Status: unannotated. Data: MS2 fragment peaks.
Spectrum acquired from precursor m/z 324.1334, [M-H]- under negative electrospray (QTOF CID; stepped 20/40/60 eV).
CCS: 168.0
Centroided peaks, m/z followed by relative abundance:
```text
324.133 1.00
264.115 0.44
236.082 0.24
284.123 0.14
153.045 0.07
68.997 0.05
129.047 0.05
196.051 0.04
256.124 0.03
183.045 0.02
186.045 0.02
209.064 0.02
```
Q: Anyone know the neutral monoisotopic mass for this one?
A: 325.1402
Q: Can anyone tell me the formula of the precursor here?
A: C16H17F3N3O-
Q: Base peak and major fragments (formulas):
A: 264.115 C16H14N3O-, 68.997 CF3-
Q: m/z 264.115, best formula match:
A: C16H14N3O-
Q: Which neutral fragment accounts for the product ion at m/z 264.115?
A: F3H3
Q: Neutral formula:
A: C16H18F3N3O
Q: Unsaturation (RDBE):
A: 8
Q: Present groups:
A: amide; pyridine; trifluoromethyl
Q: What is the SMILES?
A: O=C(Cc1c[nH]c2ncccc12)N(CC1CCC1)CC(F)(F)F
